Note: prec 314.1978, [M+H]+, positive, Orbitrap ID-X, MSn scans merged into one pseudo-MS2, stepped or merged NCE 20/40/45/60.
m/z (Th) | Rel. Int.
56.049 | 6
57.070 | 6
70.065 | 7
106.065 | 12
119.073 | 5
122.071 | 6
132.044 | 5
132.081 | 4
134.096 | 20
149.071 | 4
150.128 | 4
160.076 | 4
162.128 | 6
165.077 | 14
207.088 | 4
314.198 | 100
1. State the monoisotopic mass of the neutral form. 313.1903
2. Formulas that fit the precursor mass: C9H25ClFN9 (-0.1 ppm), C17H23N5O (+0.8 ppm), C17H31NS2 (+2.3 ppm), C9H27N7O3S (+2.9 ppm), C12H23F4N5 (+5.0 ppm); 8 CHNOPSFCl formulas within 5 ppm
3. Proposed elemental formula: C17H23N5O
4. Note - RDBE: 9
5. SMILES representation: CC(C)(C)c1ccc(NC(=O)N2CC(Cn3ccnn3)C2)cc1
